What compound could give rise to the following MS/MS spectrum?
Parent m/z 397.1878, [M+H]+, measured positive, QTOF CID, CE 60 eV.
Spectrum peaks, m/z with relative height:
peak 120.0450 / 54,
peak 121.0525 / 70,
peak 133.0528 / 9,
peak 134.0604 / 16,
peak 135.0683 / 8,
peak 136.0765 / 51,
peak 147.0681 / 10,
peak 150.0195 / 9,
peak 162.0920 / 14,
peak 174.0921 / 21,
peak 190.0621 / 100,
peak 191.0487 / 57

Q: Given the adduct [M+H]+, what is the neutral mass? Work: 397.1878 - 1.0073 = 396.1805 Da.
10 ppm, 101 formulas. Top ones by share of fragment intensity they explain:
C14H24N10O2S +0.2 ppm, 86%
C18H25FN4O5 -0.9 ppm, 86%
C21H24N4O4 +1.9 ppm, 100%
C19H29N2O5P -2.2 ppm, 63%
C20H29ClN2O4 -2.7 ppm, 63%
Fragment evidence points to C21H24N4O4; deviation +1.9 ppm, 12 rings plus double bonds.
Annotated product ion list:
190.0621 C9H8N3O2+, loss of C12H17NO2
174.0921 C11H12NO+, loss of C10H13N3O3
162.0920 C10H12NO+, loss of C11H13N3O3
136.0765 C8H10NO+, loss of C13H15N3O3
134.0604 C8H8NO+, loss of C13H17N3O3
120.0450 C7H6NO+, loss of C14H19N3O3
Substructures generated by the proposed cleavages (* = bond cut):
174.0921 *Oc1ccccc1N1CCC(*)CC1
120.0450 *N(*)c1ccccc1OC
ID: COc1ccccc1N1CCC(NC(=O)c2c(C)oc3ncn(C)c(=O)c23)CC1  FORMULA: C21H24N4O4
